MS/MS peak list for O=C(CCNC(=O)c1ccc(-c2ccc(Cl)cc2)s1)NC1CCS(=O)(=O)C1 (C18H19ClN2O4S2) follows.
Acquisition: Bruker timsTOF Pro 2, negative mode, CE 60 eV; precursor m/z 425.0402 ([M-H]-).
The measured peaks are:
large (> 30 %): 78.986 [CH3O2S-]	192.988 [C10H6ClS-]. medium (5–30 %): 63.962 [O2S-]	113.037 [C4H5N2O2-]. small (≤ 5 %): 64.971 [HO2S-]	113.040.
Collision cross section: 202.9
